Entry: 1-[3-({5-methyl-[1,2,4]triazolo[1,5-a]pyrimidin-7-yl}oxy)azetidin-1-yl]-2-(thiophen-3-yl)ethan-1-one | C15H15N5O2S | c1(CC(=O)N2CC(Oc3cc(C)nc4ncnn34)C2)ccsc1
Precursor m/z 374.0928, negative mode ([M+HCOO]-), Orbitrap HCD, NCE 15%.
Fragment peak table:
328.085 13%; 204.088 100% <C9H10N5O->; 44.998 71%
